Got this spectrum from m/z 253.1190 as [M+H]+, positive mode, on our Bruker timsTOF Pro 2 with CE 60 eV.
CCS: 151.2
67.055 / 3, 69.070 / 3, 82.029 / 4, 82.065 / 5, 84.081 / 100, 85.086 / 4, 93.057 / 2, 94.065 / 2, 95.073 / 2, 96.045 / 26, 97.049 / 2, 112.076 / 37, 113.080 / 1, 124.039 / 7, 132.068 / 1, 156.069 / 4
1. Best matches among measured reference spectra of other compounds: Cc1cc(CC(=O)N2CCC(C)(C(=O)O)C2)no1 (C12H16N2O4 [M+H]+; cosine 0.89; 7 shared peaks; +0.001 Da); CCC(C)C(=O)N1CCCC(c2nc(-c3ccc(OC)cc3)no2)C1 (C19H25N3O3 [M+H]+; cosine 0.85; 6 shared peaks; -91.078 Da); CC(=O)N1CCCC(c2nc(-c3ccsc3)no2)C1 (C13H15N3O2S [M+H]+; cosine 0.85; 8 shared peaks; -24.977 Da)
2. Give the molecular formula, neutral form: C12H16N2O4
3. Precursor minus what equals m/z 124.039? C6H11NO2
4. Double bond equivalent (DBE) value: 6
5. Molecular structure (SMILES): Cc1cc(CC(=O)N2CCCC(C(=O)O)C2)no1
